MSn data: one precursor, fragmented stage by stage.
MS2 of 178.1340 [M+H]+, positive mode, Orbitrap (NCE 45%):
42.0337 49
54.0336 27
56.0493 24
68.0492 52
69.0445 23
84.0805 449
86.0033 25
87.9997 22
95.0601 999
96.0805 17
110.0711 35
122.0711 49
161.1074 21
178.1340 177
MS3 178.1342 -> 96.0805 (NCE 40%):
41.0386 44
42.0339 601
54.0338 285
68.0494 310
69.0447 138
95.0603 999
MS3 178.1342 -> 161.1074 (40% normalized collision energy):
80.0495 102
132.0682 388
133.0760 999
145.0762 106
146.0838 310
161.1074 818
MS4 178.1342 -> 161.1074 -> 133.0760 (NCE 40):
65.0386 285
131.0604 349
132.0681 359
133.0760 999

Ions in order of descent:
C10H16N3+ -(H3N)-> C10H13N2+ -(C2H4)-> C8H9N2+
FORMULA	C10H15N3
CLASS	Organonitrogen compounds / Amines
SMILES	c1cnc(N2CCCCC2)c(C)n1
NAME	Modaline
